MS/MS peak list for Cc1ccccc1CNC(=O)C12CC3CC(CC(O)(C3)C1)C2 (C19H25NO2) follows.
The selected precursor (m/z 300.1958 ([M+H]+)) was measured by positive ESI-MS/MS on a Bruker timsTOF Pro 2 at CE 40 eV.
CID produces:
mz_array = [77.039, 79.054, 93.070, 103.055, 105.070, 133.102, 151.112, 178.123]
intensity_array = [5, 5, 3, 4, 100, 2, 21, 3]
CCS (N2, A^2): 175.4
